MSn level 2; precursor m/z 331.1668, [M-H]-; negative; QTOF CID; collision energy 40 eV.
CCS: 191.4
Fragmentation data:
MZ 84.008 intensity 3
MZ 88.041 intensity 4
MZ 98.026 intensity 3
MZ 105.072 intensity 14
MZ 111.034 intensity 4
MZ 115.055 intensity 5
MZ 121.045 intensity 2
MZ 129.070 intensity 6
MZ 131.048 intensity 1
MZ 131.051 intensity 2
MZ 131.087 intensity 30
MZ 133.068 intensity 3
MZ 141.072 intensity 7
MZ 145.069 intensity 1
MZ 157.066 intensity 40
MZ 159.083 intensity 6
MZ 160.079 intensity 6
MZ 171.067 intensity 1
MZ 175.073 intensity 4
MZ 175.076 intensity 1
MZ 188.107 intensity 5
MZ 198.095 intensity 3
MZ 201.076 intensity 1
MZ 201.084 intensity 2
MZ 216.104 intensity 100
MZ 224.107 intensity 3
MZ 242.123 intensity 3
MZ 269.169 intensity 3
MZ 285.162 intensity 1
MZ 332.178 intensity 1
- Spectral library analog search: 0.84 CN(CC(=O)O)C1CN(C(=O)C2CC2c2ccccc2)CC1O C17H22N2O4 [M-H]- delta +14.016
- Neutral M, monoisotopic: 332.1736
- Formula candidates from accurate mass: C10H26ClFN6O3 (+0.5 ppm), C18H24N2O4 (+1.4 ppm), C13H24F4N2O3 (+5.3 ppm), C11H21FN8O3 (+6.1 ppm), C18H24F4O (-6.8 ppm); 34 CHNOPSFCl formulas within 10 ppm
- Provide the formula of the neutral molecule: C18H24N2O4
- Annotated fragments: 216.104 C13H14NO2-; 157.066 C11H9O-; 141.072 C11H9-; 131.087 C10H11-; 105.072 C8H9-
- Can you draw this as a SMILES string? Cc1ccccc1C1CC1C(=O)N1CC(O)C(N(C)CC(=O)O)C1
